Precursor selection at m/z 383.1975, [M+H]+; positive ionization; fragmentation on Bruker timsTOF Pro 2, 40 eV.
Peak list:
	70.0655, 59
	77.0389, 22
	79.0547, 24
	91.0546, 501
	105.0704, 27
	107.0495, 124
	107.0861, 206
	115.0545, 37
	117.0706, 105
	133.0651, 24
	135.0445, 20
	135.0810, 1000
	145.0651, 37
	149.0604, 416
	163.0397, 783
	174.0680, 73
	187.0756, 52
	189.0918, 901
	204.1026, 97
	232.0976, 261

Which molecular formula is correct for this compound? C22H26N2O4. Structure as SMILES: CCOc1ccccc1CNC(=O)N1CCCC1c1cccc2c1OCCO2.
